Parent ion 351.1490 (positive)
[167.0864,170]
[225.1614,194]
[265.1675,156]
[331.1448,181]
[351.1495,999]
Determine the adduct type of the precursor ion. [M+Na]+. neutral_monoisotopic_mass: 328.1587. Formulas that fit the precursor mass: C13H27Cl2FN4 (+0.3 ppm), C14H24F4N2S (+0.4 ppm), C21H25ClO (+1.2 ppm), C10H23F2N6O2P (+2.9 ppm), C19H21FN2O2 (+3.3 ppm); 21 CHNOPSFCl formulas within 5 ppm. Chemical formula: C19H21FN2O2. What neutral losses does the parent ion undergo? FH (hydrogen fluoride) to 331.1448. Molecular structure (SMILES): CC(NC(=O)C(c1ccccc1)c1ccccc1)C(=O)NCCF. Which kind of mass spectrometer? Orbitrap ID-X. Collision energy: NCE 20.
